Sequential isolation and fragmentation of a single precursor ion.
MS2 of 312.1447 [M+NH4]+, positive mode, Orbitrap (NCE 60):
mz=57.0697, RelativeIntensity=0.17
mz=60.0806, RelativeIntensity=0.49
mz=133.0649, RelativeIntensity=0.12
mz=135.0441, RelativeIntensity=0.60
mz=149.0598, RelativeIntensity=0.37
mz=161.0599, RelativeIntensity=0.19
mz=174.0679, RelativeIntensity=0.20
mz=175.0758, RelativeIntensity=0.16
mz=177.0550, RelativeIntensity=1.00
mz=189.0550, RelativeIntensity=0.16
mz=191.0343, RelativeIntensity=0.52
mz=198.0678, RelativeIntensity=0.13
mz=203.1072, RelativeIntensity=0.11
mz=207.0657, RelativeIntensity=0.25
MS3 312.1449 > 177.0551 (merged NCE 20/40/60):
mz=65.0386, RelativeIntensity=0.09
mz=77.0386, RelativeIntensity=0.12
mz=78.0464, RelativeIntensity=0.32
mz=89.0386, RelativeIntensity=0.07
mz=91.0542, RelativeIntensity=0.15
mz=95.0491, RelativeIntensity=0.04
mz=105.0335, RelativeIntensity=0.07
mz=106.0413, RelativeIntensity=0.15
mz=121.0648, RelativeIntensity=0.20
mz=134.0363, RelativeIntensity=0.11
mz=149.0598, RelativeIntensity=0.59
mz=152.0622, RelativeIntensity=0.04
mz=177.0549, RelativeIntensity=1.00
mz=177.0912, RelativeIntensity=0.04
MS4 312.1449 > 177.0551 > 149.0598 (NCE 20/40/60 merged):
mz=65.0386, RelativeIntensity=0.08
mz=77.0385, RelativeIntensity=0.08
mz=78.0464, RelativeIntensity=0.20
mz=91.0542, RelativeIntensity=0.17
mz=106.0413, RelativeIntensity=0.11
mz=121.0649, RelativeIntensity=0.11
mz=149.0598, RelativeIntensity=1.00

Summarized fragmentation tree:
C15H22NO6+ -(C5H13NO3)-> C10H9O3+ -(CO)-> C9H9O2+
1. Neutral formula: C15H18O6
2. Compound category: Phenylpropanoids and polyketides / Isocoumarins and derivatives
3. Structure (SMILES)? COc1cc(O)c2c(=O)oc(CC(O)CC(C)O)cc2c1
4. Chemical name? 3-(2,4-dihydroxypentyl)-8-hydroxy-6-methoxyisochromen-1-one
